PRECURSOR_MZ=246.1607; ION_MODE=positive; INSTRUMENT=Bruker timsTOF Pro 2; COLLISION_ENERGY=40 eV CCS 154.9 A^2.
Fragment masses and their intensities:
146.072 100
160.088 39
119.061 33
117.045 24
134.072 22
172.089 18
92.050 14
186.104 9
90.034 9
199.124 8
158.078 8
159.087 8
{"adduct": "[M+H]+", "precursor_ion": "C14H20N3O+", "formula": "C14H19N3O", "rdbe": "7", "smiles": "Cc1ccc(C#N)c(N2CCCCC(CO)C2)n1"}
